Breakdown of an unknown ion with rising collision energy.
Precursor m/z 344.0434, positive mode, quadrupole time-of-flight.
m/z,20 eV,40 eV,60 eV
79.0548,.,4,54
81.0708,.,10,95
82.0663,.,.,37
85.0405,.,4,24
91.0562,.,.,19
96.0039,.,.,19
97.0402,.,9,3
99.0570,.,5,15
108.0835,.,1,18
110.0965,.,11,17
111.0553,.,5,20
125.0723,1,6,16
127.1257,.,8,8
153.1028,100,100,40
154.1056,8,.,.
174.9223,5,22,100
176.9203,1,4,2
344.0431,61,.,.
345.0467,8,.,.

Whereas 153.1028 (C8H13N2O+) is the most intense fragment under gentle conditions, 174.9223 (C5H4BrS+) prevails under harsh ones.
Q: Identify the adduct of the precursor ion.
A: [M+H]+
Q: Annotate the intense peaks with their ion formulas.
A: 174.9223 C5H4BrS+; 153.1028 C8H13N2O+; 125.0723 C6H9N2O+; 111.0553 C5H7N2O+; 110.0965 C7H12N+; 99.0570 C4H7N2O+; 96.0039 C5H4S+; 85.0405 C3H5N2O+
Q: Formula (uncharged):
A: C13H18BrN3OS
Q: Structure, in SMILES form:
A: O=C(NCc1ccsc1Br)N1CCC2CCC(C1)N2
